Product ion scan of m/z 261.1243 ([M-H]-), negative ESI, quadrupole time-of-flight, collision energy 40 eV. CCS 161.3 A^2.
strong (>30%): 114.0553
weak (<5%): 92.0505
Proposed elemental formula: C14H18N2O3
Give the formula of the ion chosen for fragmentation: C14H17N2O3-
Peak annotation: 114.0553 C5H8NO2-
Which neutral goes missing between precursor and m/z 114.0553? C9H9NO
Compound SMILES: O=C(O)C1CCCN1C(=O)CCCc1ccccn1
